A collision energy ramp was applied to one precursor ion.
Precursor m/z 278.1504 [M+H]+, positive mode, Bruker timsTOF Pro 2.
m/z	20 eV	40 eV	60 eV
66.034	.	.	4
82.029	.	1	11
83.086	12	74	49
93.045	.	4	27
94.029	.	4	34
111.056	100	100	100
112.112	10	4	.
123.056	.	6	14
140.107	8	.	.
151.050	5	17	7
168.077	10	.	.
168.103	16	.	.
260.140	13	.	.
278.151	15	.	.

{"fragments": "260.140 C14H18N3O2+; 168.103 C9H14NO2+; 151.050 C7H7N2O2+; 123.056 C6H7N2O+; 111.056 C5H7N2O+; 94.029 C5H4NO+; 93.045 C5H5N2+; 83.086 C6H11+", "formula": "C14H19N3O3", "smiles": "O=C(CNC(=O)C1CCCCC1)Nc1ncccc1O"}
